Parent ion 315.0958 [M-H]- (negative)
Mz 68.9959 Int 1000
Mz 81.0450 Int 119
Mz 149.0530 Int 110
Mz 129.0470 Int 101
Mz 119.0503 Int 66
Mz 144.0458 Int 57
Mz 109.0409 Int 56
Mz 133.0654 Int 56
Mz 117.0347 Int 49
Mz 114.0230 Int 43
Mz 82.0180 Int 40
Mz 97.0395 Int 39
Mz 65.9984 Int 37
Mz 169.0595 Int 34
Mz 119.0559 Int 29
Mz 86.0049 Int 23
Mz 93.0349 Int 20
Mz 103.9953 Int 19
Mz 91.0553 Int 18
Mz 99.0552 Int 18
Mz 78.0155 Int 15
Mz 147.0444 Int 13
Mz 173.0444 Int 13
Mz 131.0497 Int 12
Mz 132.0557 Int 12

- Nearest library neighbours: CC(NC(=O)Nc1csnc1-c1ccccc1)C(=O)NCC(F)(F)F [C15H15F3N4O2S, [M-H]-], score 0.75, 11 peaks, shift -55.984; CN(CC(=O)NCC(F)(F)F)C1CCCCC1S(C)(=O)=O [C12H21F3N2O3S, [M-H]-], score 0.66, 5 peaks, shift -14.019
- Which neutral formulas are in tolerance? C10H14F2N8S (+0.2 ppm), C12H17F5N2S (-0.6 ppm), C14H15F3N2O3 (-1.3 ppm); 60 CHNOPSFCl formulas within 10 ppm
- Which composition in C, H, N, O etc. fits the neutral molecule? C14H15F3N2O3
- Annotated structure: CN(CC(=O)NCC(F)(F)F)C(=O)C1COc2ccccc21
- MS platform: Bruker timsTOF Pro 2
- CE: 60 eV
- CCS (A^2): 163.2
